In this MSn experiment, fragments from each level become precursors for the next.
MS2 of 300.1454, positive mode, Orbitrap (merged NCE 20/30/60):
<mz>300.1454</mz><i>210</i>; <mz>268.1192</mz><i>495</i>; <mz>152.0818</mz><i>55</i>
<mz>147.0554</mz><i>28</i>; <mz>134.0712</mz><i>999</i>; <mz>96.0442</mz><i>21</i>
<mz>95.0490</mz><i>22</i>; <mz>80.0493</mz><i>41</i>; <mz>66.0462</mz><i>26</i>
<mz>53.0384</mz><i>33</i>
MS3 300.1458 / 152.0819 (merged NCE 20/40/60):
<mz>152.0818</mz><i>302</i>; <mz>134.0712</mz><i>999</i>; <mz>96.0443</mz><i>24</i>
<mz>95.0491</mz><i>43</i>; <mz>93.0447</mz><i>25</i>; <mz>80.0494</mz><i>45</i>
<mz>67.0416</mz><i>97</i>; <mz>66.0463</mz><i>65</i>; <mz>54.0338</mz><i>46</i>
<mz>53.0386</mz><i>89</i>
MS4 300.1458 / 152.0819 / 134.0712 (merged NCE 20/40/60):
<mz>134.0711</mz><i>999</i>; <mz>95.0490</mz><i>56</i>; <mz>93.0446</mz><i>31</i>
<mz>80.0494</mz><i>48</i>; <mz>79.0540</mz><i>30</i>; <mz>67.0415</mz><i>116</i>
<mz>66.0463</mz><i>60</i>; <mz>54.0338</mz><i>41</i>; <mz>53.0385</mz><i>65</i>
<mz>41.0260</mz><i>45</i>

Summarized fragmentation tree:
C15H18N5O2+, minus C8H8N2O gives C7H10N3O+, minus H2O gives C7H8N3+
ADDUCT: [M+H]+
FORMULA: C15H17N5O2
SMILES: COCc1nc2n(n1)CC(Nc1nc3ccccc3o1)CC2
